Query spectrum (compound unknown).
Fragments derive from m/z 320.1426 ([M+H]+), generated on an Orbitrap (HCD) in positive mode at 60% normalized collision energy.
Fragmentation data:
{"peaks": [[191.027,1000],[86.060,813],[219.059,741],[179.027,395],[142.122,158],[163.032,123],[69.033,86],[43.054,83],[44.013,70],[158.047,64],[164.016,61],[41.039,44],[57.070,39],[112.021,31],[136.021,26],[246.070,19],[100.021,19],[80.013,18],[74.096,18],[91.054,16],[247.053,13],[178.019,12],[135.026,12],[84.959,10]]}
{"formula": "C16H21N3O2S", "smiles": "CCC(C)NC(=O)CCCn1nc(-c2cccs2)ccc1=O"}
